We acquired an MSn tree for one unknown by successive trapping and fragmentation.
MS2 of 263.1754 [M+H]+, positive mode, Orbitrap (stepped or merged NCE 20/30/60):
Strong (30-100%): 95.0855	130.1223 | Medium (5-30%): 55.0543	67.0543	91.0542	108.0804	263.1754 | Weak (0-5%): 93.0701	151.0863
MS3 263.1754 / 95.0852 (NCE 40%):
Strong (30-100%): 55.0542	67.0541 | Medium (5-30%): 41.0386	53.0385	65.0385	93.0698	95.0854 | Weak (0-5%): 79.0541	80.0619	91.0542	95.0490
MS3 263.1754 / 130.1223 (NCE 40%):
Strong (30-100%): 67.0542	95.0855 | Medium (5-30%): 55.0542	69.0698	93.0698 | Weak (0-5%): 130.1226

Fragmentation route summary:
C15H23N2O2+, minus C8H12N2O2 gives C7H11+
C15H23N2O2+, minus C8H7NO gives C7H16NO+
1. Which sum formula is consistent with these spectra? C15H22N2O2
2. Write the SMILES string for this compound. O=C(NCc1ccccc1)NC1CCCCC1CO
